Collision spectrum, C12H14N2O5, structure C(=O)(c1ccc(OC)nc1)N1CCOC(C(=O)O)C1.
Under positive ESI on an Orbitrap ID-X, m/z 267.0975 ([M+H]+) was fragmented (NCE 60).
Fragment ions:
136.039	100
95.012	33
108.044	31
138.055	27
78.033	24
122.023	19
80.049	15
86.060	14
